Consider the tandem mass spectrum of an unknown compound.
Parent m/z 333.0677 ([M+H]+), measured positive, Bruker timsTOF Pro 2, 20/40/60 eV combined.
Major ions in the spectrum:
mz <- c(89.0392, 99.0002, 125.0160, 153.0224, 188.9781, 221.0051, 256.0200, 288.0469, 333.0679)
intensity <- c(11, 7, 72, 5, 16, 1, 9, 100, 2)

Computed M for [M+H]+: 333.0677 - 1.0073 = 332.0604
Taking C13H17ClN2O4S from the 102 candidates at 10 ppm (+2.0 ppm error, RDBE 6).
Interpretation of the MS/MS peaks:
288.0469 C12H15ClNO3S+, loss of formamide (or NH3 + CO) (CH3NO)
256.0200 C11H11ClNO2S+, loss of C2H7NO2
188.9781 C7H6ClO2S+, loss of C6H12N2O2
125.0160 C7H6Cl+, loss of C6H12N2O4S; chlorobenzyl
89.0392 C7H5+, loss of C6H13ClN2O4S
So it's COC1CC(C(N)=O)N(S(=O)(=O)c2cccc(C)c2Cl)C1, which fits C13H17ClN2O4S.
